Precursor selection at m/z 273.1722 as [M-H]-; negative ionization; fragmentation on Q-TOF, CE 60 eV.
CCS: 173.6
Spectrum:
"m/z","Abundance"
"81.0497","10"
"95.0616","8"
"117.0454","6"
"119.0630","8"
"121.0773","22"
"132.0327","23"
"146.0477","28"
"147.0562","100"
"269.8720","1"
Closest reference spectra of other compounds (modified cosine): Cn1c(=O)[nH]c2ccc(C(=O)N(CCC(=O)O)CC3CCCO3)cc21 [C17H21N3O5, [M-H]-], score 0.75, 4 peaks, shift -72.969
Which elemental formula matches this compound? C15H22N4O
Structure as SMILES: c1(C)cnc(C)cc1NC(=O)N1CC(N)C2(CCC2)C1
